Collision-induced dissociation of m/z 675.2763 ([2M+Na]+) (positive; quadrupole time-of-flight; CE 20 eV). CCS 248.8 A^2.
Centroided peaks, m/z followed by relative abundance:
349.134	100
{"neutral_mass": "326.1431", "formula": "C19H19FN2O2", "precursor_ion": "C38H38F2N4NaO4+"}
